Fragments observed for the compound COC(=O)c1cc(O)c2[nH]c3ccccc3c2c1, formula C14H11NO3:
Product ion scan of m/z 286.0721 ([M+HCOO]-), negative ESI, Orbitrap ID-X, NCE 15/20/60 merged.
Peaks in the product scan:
157.053 53
181.052 345
184.039 56
240.067 999 C14H10NO3-
